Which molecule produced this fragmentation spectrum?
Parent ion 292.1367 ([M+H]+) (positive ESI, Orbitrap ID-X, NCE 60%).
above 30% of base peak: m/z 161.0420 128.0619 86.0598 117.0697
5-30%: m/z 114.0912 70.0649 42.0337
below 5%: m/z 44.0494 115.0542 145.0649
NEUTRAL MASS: 291.1293
FORMULA: C16H21NO2S
CLASS: Benzothiophenes / 1-benzothiophenes
GROUPS: alcohol; tertiary amine; benzene ring; thiophene
SMILES: c12ccc(CCOCCCN3CC(O)C3)cc1ccs2
NAME: Edonerpic
